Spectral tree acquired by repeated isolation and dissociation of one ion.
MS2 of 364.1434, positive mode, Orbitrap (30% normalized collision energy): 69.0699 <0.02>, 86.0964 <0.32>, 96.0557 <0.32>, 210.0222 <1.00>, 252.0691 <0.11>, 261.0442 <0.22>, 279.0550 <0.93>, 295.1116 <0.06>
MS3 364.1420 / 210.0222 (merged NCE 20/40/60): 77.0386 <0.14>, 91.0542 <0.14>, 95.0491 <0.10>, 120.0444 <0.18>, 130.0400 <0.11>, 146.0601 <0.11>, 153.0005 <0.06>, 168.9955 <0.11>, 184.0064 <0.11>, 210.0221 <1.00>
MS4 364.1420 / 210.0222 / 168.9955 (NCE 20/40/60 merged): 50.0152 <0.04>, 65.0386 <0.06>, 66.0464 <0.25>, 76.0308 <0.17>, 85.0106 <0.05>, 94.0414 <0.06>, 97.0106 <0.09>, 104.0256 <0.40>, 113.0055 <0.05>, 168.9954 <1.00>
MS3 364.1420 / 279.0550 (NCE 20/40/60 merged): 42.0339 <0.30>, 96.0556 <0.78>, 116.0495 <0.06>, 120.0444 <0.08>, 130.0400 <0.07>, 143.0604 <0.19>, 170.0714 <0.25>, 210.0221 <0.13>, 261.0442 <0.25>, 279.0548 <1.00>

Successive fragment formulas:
C16H22N5O3S+, minus C7H14N4 gives C9H8NO3S+, minus C2H3N gives C7H5O3S+
C16H22N5O3S+, minus C5H11N gives C11H11N4O3S+
Adduct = [M+H]+
Formula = C16H21N5O3S
Smiles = O=C(NCCn1cncn1)c1ccccc1S(=O)(=O)N1CCCCC1
